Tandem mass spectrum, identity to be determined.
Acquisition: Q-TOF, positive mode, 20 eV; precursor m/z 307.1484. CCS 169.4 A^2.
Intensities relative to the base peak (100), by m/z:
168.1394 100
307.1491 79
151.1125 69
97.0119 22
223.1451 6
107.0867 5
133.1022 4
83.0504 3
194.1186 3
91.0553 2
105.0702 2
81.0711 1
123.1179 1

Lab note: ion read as [M+H]+, so M = 307.1484 - 1.0073 = 306.1411 Da.
10 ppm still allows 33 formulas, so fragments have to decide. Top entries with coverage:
C13H23FN2O3S -0.7 ppm, 100%
C11H17F3N6O -1.5 ppm, 99%
C16H22N2O2S +3.0 ppm, 100%
C12H22N2O7 -5.2 ppm, 92%
C13H26N2O2S2 -8.0 ppm, 92%
Equal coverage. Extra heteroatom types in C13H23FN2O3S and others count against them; C16H22N2O2S stands (+3.0 ppm, RDBE 7).
Diagnostic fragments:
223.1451 C12H19N2O2+, loss of C4H4S
168.1394 C10H18NO+, loss of C6H5NOS
151.1125 C10H15O+, loss of C6H8N2OS
107.0867 C8H11+, loss of C8H12N2O2S
97.0119 C5H5S+, loss of C11H18N2O2
Fragment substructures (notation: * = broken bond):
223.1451 *CNC(=O)NC1C2CCOC2C12CCCC2
168.1394 *NC1C2CCOC2C12CCCC2
151.1125 *C1C2CCOC2C12CCCC2
97.0119 *Cc1cccs1
Taken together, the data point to O=C(NCc1cccs1)NC1C2CCOC2C12CCCC2 (C16H22N2O2S).
